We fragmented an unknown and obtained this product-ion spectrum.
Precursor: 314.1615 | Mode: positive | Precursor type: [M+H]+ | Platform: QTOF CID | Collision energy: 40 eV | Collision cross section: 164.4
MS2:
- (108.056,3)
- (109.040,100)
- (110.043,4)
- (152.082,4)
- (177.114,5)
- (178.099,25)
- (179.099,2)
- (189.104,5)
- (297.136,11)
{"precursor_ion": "C16H20N5O2+", "fragments": "297.136 C16H17N4O2+; 189.104 C11H13N2O+; 178.099 C9H12N3O+; 177.114 C9H13N4+; 152.082 C7H10N3O+; 109.040 C5H5N2O+", "formula": "C16H19N5O2", "rdbe": "10", "smiles": "Cn1cnc(C(=O)N2CCN(c3ccc(C(N)=O)cc3)CC2)c1"}
